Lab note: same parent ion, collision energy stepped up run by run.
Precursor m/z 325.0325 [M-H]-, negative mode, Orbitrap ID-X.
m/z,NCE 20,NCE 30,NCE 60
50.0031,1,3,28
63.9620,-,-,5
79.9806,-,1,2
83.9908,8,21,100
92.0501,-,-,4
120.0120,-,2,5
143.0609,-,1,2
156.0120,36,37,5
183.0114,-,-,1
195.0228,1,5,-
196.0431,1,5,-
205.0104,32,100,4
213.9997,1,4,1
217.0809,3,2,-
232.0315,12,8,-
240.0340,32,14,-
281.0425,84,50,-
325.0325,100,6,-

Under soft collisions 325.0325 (C13H13N2O4S2-) leads; under hard collisions 83.9908 (C3H2NS-) leads.
Fragment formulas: 281.0425 C12H13N2O2S2-, 240.0340 C10H10NO4S-, 205.0104 C6H9N2O2S2-, 156.0120 C6H6NO2S-, 83.9908 C3H2NS-
Identify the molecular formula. C13H14N2O4S2
Please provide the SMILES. CC(C)(NS(=O)(=O)c1cccc(C(=O)O)c1)c1nccs1
